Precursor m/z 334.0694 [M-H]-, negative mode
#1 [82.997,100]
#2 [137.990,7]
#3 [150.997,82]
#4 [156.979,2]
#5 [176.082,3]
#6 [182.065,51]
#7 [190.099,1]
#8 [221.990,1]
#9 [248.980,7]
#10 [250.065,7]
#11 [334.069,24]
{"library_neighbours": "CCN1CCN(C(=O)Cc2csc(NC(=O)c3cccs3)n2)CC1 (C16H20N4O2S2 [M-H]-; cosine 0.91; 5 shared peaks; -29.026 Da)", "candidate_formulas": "C15H17N3O2S2 (+1.4 ppm), C13H19FNO4PS (+3.1 ppm), C10H18ClF3N3O2P (-3.1 ppm), C9H19FNO9P (-4.4 ppm), C10H17F4N3OS2 (+5.3 ppm); 86 CHNOPSFCl formulas within 10 ppm", "formula": "C15H17N3O2S2", "smiles": "CC1CCCN1C(=O)Cc1csc(NC(=O)c2cccs2)n1", "instrument": "Bruker timsTOF Pro 2", "collision_energy": "40 eV", "ccs": "182.0"}
